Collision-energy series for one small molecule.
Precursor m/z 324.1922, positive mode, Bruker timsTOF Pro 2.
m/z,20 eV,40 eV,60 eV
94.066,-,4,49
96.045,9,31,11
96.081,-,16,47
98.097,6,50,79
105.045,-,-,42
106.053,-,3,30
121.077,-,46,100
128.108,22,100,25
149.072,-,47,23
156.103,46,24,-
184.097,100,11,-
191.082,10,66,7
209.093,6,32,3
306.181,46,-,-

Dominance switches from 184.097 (C9H14NO3+) to 121.077 (C7H9N2+) across the collision energy range.
Which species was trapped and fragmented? [M+H]+
Best-fit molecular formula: C16H25N3O4
Structure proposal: CCc1noc(C)c1CNC(=O)CN1CCCCC(OC)C1=O
What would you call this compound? N-[(3-ethyl-5-methyl-1,2-oxazol-4-yl)methyl]-2-(3-methoxy-2-oxoazepan-1-yl)acetamide
